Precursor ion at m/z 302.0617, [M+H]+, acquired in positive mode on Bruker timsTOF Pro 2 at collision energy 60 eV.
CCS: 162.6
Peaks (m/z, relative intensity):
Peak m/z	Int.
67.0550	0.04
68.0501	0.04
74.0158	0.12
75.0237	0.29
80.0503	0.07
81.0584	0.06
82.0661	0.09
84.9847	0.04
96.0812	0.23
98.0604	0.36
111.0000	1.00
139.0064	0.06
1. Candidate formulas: C13H16ClNO3S (+1.6 ppm), C8H11ClF3N5O2 (-3.0 ppm), C9H15ClF2N3O2P (-4.7 ppm), C8H16FN3O4S2 (-7.3 ppm), C17H7F4N (+9.8 ppm); 52 CHNOPSFCl formulas within 10 ppm
2. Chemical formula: C13H16ClNO3S
3. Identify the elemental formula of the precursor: C13H17ClNO3S+
4. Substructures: sulfonamide; benzene ring; morpholine; aryl chloride
5. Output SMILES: O=S(=O)(c1ccc(Cl)cc1)N1CCOC2(CCC2)C1
